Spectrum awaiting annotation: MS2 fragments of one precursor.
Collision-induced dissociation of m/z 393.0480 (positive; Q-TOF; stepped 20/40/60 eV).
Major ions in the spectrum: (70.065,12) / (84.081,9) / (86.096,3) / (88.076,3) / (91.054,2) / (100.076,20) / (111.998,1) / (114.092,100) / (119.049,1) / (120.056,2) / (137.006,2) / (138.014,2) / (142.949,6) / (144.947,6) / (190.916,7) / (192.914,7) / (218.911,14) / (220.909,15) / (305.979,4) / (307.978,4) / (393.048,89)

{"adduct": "[M+H]+", "fragments": "218.911 C6H4BrO2S+; 114.092 C6H12NO+; 100.076 C5H10NO+; 84.081 C5H10N+; 70.065 C4H8N+", "formula": "C14H21BrN2O4S", "rdbe": "5", "smiles": "c1(OCC)ccc(Br)cc1S(=O)(=O)NCCN1CCOCC1"}
